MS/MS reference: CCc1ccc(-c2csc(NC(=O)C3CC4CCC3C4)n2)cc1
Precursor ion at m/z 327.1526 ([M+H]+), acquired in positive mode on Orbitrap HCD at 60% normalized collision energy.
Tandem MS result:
ions:
  67.0540: 9  # C5H7+
  95.0852: 96  # C7H11+
  135.0261: 14
  146.0962: 4
  176.0402: 6  # C9H8N2S+
  177.0480: 10  # C9H9N2S+
  178.0684: 4
  205.0792: 100  # C11H13N2S+
